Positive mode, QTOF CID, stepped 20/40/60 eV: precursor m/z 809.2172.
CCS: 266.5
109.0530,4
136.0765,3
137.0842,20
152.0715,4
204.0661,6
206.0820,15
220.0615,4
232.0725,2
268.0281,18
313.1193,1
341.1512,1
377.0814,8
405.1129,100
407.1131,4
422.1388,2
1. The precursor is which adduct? [2M+H]+
2. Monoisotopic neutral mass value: 404.1042
3. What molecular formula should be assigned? C19H20N2O6S
4. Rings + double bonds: 11
5. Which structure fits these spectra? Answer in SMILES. CCOc1cccc(NS(=O)(=O)c2ccc(N3CC(C(=O)O)CC3=O)cc2)c1
